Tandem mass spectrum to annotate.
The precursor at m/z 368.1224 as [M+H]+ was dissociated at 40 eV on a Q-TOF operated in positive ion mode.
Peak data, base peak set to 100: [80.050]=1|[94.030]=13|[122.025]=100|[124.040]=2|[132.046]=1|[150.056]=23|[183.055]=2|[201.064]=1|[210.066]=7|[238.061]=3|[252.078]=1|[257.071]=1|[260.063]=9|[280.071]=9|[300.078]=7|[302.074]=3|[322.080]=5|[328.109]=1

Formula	C17H16F3N3O3
Smiles	CCOc1ncccc1C(=O)Nc1ccc(NC(C)=O)cc1C(F)(F)F
